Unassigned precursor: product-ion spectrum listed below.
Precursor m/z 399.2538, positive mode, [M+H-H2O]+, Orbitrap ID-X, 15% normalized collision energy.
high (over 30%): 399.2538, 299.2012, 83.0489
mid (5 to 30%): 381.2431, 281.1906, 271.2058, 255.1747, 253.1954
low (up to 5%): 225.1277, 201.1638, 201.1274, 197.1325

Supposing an [M+H-H2O]+ ion, M works out to 399.2538 + 17.0033 = 416.2571 Da.
Of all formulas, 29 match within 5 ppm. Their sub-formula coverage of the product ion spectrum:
C16H38FN4O5P +1.7 ppm, 95%
C25H36O5 +2.0 ppm, 100%
C15H34F2N6O5 +2.9 ppm, 99%
C19H37N4O4P +4.4 ppm, 88%
Formula C25H36O5 matches the most product ion signal (+2.0 ppm, 8 rings plus double bonds).
My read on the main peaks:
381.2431 C25H33O3+, loss of water (H2O)
299.2012 C20H27O2+, loss of C5H8O2
281.1906 C20H25O+, loss of C5H10O3
271.2058 C19H27O+, loss of C6H8O3
255.1747 C18H23O+, loss of C7H12O3
253.1954 C19H25+, loss of C6H10O4
225.1277 C16H17O+, loss of C9H18O3
83.0489 C5H7O+, loss of C20H28O3
Matched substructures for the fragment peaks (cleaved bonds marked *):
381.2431 *CC1=CCC(C)(CCC=C(C)C)C=CC(OC(=O)C=C(C)C)C(*)(C)C=CC1=O
83.0489 *C(=O)C=C(C)C
The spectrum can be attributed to vibsanin B, C25H36O5, O=C1C=CC(C)(O)C(OC(=O)C=C(C)C)C=CC(C)(CCC=C(C)C)CC=C1CO.
Has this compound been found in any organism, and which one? Viburnum odoratissimum, Viburnum suspensum
